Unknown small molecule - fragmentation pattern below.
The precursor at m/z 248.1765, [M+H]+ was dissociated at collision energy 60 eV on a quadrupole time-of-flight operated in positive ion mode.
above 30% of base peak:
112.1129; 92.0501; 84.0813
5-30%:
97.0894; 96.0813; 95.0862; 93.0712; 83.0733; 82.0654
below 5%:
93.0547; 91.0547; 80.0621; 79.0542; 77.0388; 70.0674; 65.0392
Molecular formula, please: C14H21N3O
Annotation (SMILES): Cc1cccc(C(=O)N2CCCCC2C(C)N)n1
